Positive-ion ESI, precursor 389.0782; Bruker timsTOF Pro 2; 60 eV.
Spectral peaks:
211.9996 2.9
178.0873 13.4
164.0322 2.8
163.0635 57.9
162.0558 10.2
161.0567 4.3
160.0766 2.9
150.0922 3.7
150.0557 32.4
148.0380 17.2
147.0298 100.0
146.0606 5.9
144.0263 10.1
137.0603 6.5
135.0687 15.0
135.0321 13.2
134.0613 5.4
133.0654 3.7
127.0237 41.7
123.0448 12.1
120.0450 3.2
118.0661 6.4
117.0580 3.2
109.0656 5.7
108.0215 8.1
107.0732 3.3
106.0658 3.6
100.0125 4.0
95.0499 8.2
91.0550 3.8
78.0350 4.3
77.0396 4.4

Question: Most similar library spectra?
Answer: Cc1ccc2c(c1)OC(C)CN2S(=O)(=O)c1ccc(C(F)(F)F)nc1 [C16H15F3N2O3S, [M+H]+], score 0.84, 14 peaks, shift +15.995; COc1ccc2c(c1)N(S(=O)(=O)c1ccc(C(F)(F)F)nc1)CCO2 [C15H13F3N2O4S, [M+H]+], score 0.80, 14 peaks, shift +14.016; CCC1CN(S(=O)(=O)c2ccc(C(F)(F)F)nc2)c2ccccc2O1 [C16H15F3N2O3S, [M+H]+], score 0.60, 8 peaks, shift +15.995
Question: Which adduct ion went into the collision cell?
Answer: [M+H]+
Question: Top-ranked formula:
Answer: C16H15F3N2O4S
Question: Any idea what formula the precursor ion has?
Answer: C16H16F3N2O4S+
Question: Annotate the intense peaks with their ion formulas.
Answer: 148.0380 C6H5F3N+, 146.0606 C9H8NO+, 120.0450 C7H6NO+, 107.0732 C7H9N+
Question: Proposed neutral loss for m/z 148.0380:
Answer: C10H11NO4S
Question: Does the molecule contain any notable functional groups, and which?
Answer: methoxy, aniline nitrogen, sulfonamide, benzene ring, pyridine, trifluoromethyl
Question: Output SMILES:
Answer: COc1ccc2c(c1)N(S(=O)(=O)c1ccc(C(F)(F)F)nc1)CC(C)O2
